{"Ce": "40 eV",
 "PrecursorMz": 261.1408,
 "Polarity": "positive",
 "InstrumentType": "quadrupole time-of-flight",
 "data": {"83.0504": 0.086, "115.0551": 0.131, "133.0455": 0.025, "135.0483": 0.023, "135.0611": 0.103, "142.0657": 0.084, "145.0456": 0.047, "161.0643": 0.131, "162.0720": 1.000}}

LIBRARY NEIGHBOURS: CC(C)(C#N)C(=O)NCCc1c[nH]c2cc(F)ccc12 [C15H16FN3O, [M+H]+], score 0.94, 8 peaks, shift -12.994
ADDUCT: [M+H]+
NEUTRAL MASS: 260.1325
CANDIDATE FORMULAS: C14H22ClFO (-3.1 ppm), C15H17FN2O (+4.0 ppm), C9H19F3N2O3 (-4.8 ppm), C10H17F5N2 (+9.0 ppm), C12H21FN2OS (-9.0 ppm); 12 CHNOPSFCl formulas within 10 ppm
FORMULA: C15H17FN2O
SMILES: CC1CC1C(=O)NCCc1c[nH]c2cc(F)ccc12
